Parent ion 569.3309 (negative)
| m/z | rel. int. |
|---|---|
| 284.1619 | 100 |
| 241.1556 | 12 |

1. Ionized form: [2M-H]-
2. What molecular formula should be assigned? C13H23N3O4
3. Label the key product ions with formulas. 284.1619 C13H22N3O4-, 241.1556 C12H21N2O3-
4. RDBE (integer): 4
5. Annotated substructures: carboxylic acid, amide, urea, piperidine
6. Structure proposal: CC(C)CC(NC(=O)C1CCCN(C(N)=O)C1)C(=O)O
7. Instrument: Bruker timsTOF Pro 2
8. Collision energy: 20 eV
9. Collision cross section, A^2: 237.4
